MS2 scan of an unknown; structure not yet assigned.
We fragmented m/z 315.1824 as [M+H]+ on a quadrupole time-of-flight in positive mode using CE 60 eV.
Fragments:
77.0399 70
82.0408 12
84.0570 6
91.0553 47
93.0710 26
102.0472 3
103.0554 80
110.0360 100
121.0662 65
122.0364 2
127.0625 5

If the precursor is [M+H]+, then M = 315.1824 - 1.0073 = 314.1751 Da.
For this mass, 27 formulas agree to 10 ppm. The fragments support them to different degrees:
C14H23FN4O3 -0.9 ppm, 100%
C15H27N2O3P -2.6 ppm, 100%
C17H22N4O2 +2.7 ppm, 100%
C10H19FN10O +7.6 ppm, 100%
Result: C17H22N4O2 (+2.7 ppm, RDBE 9). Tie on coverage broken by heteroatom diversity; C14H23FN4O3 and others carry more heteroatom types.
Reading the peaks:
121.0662 C8H9O+, loss of C9H14N4O
110.0360 C4H4N3O+, loss of C13H19NO
103.0554 C8H7+, loss of C9H16N4O2
91.0553 C7H7+, loss of C10H16N4O2; benzyl/tropylium
77.0399 C6H5+, loss of C11H18N4O2; phenyl
Assign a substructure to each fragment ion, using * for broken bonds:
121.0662 *C(C)c1cccc(O)c1
110.0360 *C(=O)Nc1cnn(*)c1
103.0554 *c1cccc(C(*)C)c1
77.0399 *c1cccc(*)c1
The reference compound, CC(NC(=O)Nc1cnn(C(C)C2CC2)c1)c1cccc(O)c1, has the formula C17H22N4O2.
